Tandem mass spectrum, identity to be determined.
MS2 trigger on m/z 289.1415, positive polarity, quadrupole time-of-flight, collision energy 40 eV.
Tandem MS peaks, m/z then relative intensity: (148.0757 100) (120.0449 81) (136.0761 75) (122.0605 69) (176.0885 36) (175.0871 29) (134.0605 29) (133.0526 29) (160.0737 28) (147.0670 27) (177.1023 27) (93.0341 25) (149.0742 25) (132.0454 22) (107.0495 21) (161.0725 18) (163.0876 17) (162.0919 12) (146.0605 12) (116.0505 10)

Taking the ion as [M+H]+, the neutral mass is 289.1415 - 1.0073 = 288.1342 Da.
Note: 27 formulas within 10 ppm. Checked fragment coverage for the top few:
C10H17FN6O3 -1.4 ppm, 74%
C13H16N6O2 +2.6 ppm, 83%
C11H21N4O3P -3.1 ppm, 74%
C8H17ClN10 +5.6 ppm, 67%
C10H20N6O2S -9.1 ppm, 74%
Most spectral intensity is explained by C13H16N6O2; it sits at +2.6 ppm with RDBE 9.
Formulas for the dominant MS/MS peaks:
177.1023 C10H13N2O+, loss of C3H4N4O
175.0871 C10H11N2O+, loss of C3H6N4O
148.0757 C9H10NO+, loss of C4H7N5O
136.0761 C8H10NO+, loss of C5H7N5O
134.0605 C8H8NO+, loss of C5H9N5O
132.0454 C8H6NO+, loss of C5H11N5O
122.0605 C7H8NO+, loss of C6H9N5O
120.0449 C7H6NO+, loss of C6H11N5O
93.0341 C6H5O+, loss of C7H12N6O
Our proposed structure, O=C(Cn1cnnn1)N1CCN(c2cccc(O)c2)CC1, matches the formula C13H16N6O2.
